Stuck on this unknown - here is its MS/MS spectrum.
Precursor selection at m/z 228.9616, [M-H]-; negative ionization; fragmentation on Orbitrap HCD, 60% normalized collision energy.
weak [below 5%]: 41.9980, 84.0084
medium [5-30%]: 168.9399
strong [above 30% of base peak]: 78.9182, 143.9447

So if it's [M-H]-, the molecule itself is 228.9616 + 1.0073 = 229.9689 Da.
The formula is C7H7BrN2O2 (-0.9 ppm, RDBE 5).
Formulas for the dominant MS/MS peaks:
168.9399 C5H2BrN2-, loss of C2H4O2
84.0084 C3H2NO2-, loss of C4H4BrN
78.9182 Br-, loss of C7H6N2O2; bromide
41.9980 CNO-, loss of C6H6BrNO; cyanate
So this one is Mukanadin C, C7H7BrN2O2, with SMILES O=C1NCC(O)n2cc(Br)cc21.
Which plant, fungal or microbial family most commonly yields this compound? Agelasidae
